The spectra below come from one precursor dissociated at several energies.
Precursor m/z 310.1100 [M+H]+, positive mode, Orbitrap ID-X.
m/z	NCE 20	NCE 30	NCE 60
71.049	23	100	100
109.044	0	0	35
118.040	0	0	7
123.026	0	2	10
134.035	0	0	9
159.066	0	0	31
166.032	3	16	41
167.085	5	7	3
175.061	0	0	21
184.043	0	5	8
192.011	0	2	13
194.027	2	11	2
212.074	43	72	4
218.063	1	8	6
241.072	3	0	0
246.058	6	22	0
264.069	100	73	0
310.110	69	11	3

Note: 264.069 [C13H14NO3S+] is the top peak at low CE, replaced by 71.049 [C4H7O+] once the energy is high.
formula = C15H19NO4S
smiles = c12c(sc(NC(=O)C3CCCO3)c1C(=O)OCC)CCC2
